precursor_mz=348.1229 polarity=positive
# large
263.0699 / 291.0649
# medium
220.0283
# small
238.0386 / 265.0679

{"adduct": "[M+H]+", "neutral_mass": "347.1149", "formula": "C16H18ClN5O2", "precursor_ion": "C16H19ClN5O2+", "smiles": "Cc1nc(C(=O)N(C)CC(=O)NC2CC2)nn1-c1ccccc1Cl", "instrument": "Bruker timsTOF Pro 2", "collision_energy": "20 eV", "ccs": "181.9"}
